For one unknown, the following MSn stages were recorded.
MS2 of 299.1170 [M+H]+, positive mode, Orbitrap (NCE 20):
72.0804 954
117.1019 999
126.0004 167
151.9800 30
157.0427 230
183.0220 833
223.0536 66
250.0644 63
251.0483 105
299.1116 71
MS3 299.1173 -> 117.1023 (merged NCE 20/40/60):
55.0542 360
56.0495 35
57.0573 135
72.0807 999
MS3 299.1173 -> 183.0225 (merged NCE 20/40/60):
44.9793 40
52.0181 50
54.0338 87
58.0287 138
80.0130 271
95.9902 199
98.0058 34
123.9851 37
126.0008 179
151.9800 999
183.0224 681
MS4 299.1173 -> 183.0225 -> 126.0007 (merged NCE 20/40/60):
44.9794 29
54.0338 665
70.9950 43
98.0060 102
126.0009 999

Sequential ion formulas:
C12H19N4O3S+ -(C7H6N2O2S)-> C5H13N2O+
C12H19N4O3S+ -(C5H12N2O)-> C7H7N2O2S+ -(C2H3NO)-> C5H4NOS+
1. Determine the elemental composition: C12H18N4O3S
2. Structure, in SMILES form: CNC(=O)c1ccsc1NC(=O)NC(C(N)=O)C(C)C
